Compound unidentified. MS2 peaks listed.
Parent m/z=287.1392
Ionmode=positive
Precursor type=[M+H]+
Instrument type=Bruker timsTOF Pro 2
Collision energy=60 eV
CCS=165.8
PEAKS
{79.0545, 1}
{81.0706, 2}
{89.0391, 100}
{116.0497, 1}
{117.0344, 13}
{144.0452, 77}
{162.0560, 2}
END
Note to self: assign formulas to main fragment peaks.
144.0452 C9H6NO+
Give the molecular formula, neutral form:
C16H18N2O3
Translate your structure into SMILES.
CC1(NC(=O)c2cc3ccccc3c(=O)[nH]2)CCOCC1
